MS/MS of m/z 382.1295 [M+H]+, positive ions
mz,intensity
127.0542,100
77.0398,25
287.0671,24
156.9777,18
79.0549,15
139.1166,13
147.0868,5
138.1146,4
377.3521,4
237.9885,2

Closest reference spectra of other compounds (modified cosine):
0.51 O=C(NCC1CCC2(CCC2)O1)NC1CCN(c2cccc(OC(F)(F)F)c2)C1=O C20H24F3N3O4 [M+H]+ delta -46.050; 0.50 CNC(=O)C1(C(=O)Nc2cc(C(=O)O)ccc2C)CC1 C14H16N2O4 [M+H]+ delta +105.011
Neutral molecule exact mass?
381.1210
Write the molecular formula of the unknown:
C19H21F2NO3S
Major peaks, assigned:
127.0542 C10H7+
In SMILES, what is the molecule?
CCN(Cc1c(F)cccc1F)S(=O)(=O)CCc1ccc2c(c1)CCO2
Which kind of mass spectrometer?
Bruker timsTOF Pro 2
Collision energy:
60 eV
CCS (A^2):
191.1
